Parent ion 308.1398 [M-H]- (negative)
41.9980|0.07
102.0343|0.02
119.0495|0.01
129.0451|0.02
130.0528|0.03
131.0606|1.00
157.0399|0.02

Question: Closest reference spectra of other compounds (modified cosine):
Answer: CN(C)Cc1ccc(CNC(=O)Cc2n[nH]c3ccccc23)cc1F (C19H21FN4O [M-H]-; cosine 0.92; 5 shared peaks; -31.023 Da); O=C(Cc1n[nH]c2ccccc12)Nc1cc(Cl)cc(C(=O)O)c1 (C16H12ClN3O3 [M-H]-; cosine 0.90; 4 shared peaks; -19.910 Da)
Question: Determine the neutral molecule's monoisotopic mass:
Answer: 309.1477
Question: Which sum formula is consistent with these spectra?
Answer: C18H19N3O2
Question: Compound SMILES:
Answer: c12ccccc1[nH]cc2NC(=O)NCCc1cccc(OC)c1
Question: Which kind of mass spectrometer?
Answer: Orbitrap ID-X
Question: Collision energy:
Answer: 60% (normalized)
